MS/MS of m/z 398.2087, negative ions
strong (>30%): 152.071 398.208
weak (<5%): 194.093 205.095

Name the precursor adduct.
[M-H]-
MolecularFormula:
C22H29N3O4
What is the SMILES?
C1(Oc2ncccc2CNC(=O)C(C)N2C(=O)C3CCCCC3C2=O)CCCC1
MS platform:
Bruker timsTOF Pro 2
CE:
stepped 20/40/60 eV
Collision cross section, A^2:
200.0
